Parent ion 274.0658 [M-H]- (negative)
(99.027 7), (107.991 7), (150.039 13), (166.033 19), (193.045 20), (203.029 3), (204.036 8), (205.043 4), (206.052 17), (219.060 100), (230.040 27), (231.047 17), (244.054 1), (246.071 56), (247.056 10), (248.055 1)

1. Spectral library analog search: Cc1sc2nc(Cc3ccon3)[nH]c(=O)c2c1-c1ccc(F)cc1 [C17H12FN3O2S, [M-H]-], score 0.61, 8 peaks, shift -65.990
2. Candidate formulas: C13H13N3O2S (+0.8 ppm), C10H11F2N3O4 (+4.8 ppm), C10H11F6NO (-5.1 ppm), C7H15F2N3O4S (-7.5 ppm), C15H11F2NO2 (-9.8 ppm); 35 CHNOPSFCl formulas within 10 ppm
3. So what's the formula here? C13H13N3O2S
4. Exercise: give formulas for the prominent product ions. 246.071 C12H12N3OS-; 230.040 C11H8N3OS-; 206.052 C10H10N2OS-; 193.045 C9H9N2OS-
5. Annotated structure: CC(C)c1csc2nc(Cc3cnoc3)[nH]c(=O)c12
6. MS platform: Bruker timsTOF Pro 2
7. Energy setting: 40 eV
8. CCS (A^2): 164.5
